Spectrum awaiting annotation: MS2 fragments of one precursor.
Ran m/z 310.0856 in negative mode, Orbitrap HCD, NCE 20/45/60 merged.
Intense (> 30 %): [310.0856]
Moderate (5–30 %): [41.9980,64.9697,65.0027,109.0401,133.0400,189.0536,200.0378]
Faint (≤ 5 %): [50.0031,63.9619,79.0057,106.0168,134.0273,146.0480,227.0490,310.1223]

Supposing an [M-H]- ion, M works out to 310.0856 + 1.0073 = 311.0929 Da.
The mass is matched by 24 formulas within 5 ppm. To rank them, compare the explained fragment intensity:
C13H17N3O4S -3.5 ppm, 100%
C8H18ClN7O2S -0.8 ppm, 94%
C11H11F2N7O2 -4.3 ppm, 85%
C13H14FN3O5 +3.6 ppm, 84%
C11H19F2N3OS2 -2.8 ppm, 79%
best_formula=C13H17N3O4S ppm_error=-3.5 rdbe=7
Candidate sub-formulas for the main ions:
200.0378 C8H10NO3S-, loss of C5H6N2O
133.0400 C7H5N2O-, loss of C6H11NO3S
109.0401 C5H5N2O-, loss of C8H11NO3S
79.0057 C4HNO-, loss of C9H15N2O3S
65.0027 C4HO-, loss of C9H15N3O3S
64.9697 HO2S-, loss of C13H15N3O2
63.9619 O2S-, loss of C13H16N3O2
These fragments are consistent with 5-(5-CYCLOPROPYL-1,3,4-OXADIAZOL-2-YL)-N-(2-METHYLPROPYL)FURAN-2-SULFONAMIDE, C13H17N3O4S (CC(C)CNS(=O)(=O)c1ccc(-c2nnc(C3CC3)o2)o1).
